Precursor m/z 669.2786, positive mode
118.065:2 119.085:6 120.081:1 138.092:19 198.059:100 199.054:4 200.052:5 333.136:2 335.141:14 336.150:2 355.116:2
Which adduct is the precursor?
[2M+H]+
Neutral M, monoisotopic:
334.1351
What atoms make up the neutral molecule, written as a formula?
C17H22N2O3S
Annotated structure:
COc1cc(C)ccc1NC(C)c1ccc(NS(C)(=O)=O)cc1
Common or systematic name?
N-(4-{1-[(2-methoxy-4-methylphenyl)amino]ethyl}phenyl)methanesulfonamide
Which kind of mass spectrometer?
Bruker timsTOF Pro 2
Energy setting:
stepped 20/40/60 eV
